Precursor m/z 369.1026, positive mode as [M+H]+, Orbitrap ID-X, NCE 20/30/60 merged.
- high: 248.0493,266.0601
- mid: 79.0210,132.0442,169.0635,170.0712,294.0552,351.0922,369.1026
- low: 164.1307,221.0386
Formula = C18H16N4O3S
Smiles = CS(=O)(=O)c1ccc(-c2cnc(N)c(C(=O)Nc3ccccc3)n2)cc1
